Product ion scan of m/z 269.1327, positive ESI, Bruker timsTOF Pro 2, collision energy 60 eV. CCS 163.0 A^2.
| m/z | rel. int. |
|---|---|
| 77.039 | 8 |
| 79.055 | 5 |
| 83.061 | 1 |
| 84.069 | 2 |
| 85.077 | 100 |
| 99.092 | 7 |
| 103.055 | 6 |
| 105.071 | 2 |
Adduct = [M+H]+
Formula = C13H20N2O2S
Name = 1-(4-ethylbenzenesulfonyl)-3-methylpiperazine
Smiles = N1(S(=O)(=O)c2ccc(CC)cc2)CCNC(C)C1
